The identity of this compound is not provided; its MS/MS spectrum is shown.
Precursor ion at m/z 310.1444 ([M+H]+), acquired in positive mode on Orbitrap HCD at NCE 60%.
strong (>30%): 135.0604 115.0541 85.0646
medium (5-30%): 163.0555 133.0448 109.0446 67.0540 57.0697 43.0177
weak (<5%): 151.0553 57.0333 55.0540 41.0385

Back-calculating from [M+H]+, 310.1444 - 1.0073 yields a neutral mass of 309.1371 Da.
Q: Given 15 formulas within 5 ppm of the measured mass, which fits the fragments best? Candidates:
C12H19N7OS -0.2 ppm, 60%
C16H20FNO4 -1.7 ppm, 100%
C19H19NO3 +2.0 ppm, 60%
C17H21F2NS +2.7 ppm, 67%
m/z 85.0646 is explained by C16H20FNO4 as C5H9O+; no subformula of C17H21F2NS matches it.
C16H20FNO4 (-1.7 ppm, RDBE 7) gives the best fit to the product ions.
Observed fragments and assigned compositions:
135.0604 C9H8F+, loss of C7H13NO4
115.0541 C9H7+, loss of C7H14FNO4
85.0646 C5H9O+, loss of C11H12FNO3
67.0540 C5H7+, loss of C11H14FNO4
57.0697 C4H9+, loss of C12H12FNO4; butyl cation
Parts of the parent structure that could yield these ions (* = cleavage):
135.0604 *CC(*)Cc1cccc(F)c1
85.0646 *C1CCCCO1
57.0697 *CCCC*
ID: O=C(O)C(CNC(=O)C1CCCCO1)Cc1cccc(F)c1  FORMULA: C16H20FNO4
